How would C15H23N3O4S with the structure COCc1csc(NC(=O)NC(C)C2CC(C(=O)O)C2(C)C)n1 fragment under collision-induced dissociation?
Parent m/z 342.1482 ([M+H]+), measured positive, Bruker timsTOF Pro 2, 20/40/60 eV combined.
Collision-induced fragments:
69.045 (0.03) "C3H5N2+" / 70.995 (0.08) / 86.006 (0.05) "C3H4NS+" / 109.102 (0.06) "C8H13+" / 113.017 (1.00) "C4H5N2S+" / 115.013 (0.05) / 138.997 (0.05) "C5H3N2OS+" / 145.044 (0.11) "C5H9N2OS+" / 154.124 (0.09) "C9H16NO+" / 156.023 (0.14) "C5H6N3OS+" / 171.022 (0.03) "C6H7N2O2S+" / 172.134 (0.04) "C9H18NO2+" / 310.122 (0.08) "C14H20N3O3S+" / 342.149 (0.14) "C15H24N3O4S+"
